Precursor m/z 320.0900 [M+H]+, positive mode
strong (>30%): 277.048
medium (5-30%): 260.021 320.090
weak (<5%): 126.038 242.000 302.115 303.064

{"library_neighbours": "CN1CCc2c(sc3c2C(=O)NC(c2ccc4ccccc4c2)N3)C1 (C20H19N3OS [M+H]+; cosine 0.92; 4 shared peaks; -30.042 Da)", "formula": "C15H17N3OS2", "fragments": "277.048 C13H13N2OS2+; 260.021 C13H10NOS2+", "smiles": "Cc1ccsc1C1NC(=O)c2c(sc3c2CCN(C)C3)N1", "instrument": "Orbitrap ID-X", "collision_energy": "NCE 15"}
